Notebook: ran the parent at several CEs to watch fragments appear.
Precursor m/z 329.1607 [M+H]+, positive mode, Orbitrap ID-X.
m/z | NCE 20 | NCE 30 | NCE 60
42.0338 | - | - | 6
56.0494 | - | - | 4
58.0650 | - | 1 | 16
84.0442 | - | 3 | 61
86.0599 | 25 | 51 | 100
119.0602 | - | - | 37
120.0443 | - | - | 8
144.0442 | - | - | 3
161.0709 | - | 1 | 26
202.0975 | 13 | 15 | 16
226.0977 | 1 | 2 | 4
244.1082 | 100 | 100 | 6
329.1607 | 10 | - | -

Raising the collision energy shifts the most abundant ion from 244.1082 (C13H14N3O2+) to 86.0599 (C4H8NO+).
Question: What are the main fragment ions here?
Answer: 244.1082 C13H14N3O2+, 202.0975 C11H12N3O+, 161.0709 C9H9N2O+, 86.0599 C4H8NO+, 84.0442 C4H6NO+, 58.0650 C3H8N+
Question: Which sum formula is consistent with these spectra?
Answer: C17H20N4O3
Question: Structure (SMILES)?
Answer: Cc1cc(=O)nc(-c2ccc(NC(=O)CC3COCCN3)cc2)[nH]1
